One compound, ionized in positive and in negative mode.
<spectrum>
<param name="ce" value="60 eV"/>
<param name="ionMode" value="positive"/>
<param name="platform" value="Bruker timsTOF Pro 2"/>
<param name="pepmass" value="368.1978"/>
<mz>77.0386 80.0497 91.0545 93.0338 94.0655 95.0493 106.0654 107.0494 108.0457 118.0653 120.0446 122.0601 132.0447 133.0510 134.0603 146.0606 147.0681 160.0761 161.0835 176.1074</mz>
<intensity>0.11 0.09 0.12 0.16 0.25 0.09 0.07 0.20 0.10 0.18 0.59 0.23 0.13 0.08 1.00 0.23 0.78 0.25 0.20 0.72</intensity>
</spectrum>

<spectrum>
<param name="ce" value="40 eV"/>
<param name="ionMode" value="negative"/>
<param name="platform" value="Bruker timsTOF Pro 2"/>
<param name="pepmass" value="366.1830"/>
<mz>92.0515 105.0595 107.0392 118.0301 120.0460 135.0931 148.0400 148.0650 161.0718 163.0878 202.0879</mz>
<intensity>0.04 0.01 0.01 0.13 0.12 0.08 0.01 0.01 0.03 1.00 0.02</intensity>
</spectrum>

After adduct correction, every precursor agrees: 367.1905 from 368.1978 as [M+H]+; 367.1903 from 366.1830 as [M-H]-.
- Elemental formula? C21H25N3O3
- Assigned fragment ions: from the [M-H]- precursor, 163.0878 C9H11N2O-, 135.0931 C8H11N2-, 120.0460 C7H6NO-, 118.0301 C7H4NO-, 92.0515 C6H6N-
- 2D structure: CCC1CN(CC(=O)Nc2cccc(C(=O)N(C)C)c2)c2ccccc2O1
